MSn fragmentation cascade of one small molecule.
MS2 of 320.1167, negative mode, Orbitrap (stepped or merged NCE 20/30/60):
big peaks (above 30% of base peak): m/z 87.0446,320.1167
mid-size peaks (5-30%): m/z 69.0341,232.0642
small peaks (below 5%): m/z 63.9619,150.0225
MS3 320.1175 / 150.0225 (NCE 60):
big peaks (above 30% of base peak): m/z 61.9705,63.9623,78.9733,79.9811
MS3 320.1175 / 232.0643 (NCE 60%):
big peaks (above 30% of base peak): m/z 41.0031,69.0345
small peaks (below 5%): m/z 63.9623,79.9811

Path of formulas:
C13H22NO6S-, minus C9H14O3 gives C4H8NO3S-
C13H22NO6S-, minus C4H8O2 gives C9H14NO4S-
PRECURSOR_TYPE:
[M-H]-
Formula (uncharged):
C13H23NO6S
Canonical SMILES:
CC(C)(C(=O)O)C1(O)CCN(S(=O)(=O)C2CCOC2)CC1
